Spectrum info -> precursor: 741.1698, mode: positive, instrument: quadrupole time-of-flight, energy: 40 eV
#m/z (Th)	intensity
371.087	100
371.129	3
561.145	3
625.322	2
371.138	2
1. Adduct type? [2M+H]+
2. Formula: C16H16F2N2O4S
3. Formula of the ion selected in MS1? C32H33F4N4O8S2+
